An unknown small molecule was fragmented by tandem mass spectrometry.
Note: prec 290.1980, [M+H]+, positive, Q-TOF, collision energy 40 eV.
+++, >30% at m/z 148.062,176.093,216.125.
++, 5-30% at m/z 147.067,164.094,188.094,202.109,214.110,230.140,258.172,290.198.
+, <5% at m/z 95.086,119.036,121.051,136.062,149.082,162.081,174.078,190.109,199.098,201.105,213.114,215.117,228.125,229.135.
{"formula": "C15H23N5O", "smiles": "CCn1cnc2c(N3CCC(OC)C(C)(C)C3)ncnc21"}
